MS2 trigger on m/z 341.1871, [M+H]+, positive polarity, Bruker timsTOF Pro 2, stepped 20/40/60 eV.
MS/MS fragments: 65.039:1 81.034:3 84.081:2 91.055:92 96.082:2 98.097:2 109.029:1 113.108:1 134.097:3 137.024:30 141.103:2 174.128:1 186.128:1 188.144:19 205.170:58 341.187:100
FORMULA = C20H24N2O3
SMILES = O=C(NCC1CCCN(Cc2ccccc2)C1)c1ccc(O)cc1O
